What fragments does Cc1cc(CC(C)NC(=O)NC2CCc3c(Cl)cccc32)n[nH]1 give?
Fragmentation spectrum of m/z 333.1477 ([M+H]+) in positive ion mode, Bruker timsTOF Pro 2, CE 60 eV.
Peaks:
30-100%:
95.062 [C5H7N2+] 115.055 [C9H7+] 116.063 [C9H8+] 123.092 [C7H11N2+]
5-30%:
83.062 [C4H7N2+] 151.032 [C9H8Cl+]
0-5%:
82.066 97.077 [C5H9N2+]
CCS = 179.7
